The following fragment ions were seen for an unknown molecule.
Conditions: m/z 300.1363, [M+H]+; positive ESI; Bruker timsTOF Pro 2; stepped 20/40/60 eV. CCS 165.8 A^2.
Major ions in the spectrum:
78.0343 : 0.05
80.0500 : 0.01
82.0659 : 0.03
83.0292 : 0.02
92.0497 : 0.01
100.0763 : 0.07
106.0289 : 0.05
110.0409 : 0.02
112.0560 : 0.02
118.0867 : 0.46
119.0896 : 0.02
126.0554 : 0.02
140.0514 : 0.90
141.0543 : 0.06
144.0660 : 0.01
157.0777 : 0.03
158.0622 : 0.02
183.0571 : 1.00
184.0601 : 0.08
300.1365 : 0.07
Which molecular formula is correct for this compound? C13H18FN3O4
Structure, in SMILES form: COc1ccnc(CNC(=O)N2CC(O)CC2CO)c1F
